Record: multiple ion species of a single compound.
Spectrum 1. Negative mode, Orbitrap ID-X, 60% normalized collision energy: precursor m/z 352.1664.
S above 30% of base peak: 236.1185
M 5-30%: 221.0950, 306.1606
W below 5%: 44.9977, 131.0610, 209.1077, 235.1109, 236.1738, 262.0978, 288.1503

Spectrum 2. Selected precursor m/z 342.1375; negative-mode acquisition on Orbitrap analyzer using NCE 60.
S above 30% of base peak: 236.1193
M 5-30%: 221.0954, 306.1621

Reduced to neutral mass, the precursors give 307.1682 from 352.1664 as [M+HCOO]-, 307.1681 from 342.1375 as [M+Cl]-.
formula	C19H21N3O
fragments	from the [M+HCOO]- precursor, 306.1606 C19H20N3O-; 236.1185 C15H14N3-; 209.1077 C14H13N2-
name	N-[2-METHYL-5-(6-METHYL-1H-1,3-BENZODIAZOL-2-YL)PHENYL]BUTANAMIDE
smiles	CCCC(=O)Nc1cc(-c2nc3ccc(C)cc3[nH]2)ccc1C
